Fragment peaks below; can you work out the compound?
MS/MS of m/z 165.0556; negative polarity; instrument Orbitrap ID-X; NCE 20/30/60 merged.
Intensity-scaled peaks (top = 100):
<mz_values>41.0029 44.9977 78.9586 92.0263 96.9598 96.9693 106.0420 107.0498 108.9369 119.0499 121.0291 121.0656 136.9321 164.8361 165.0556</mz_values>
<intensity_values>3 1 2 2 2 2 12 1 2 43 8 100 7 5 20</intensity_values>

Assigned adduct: [M-H]-. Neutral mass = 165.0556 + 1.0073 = 166.0629 Da.
3 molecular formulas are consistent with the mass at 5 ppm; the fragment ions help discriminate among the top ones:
C7H12F2S +0.6 ppm, 0%
C9H10O3 -0.7 ppm, 92%
C4H11ClN4O +4.4 ppm, 1%
C9H10O3 explains m/z 121.0656 as C8H9O-, a fragment for which C4H11ClN4O has no subformula.
Chosen: C9H10O3. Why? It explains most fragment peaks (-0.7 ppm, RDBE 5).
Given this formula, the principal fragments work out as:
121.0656 C8H9O-, loss of carbon dioxide (CO2)
119.0499 C8H7O-, loss of formic acid (or H2O + CO) (CH2O2)
106.0420 C7H6O-, loss of C2H3O2
Conclusion: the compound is O=C(O)CCc1cccc(O)c1, formula C9H10O3.
Any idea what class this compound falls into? Phenylpropanoic acids
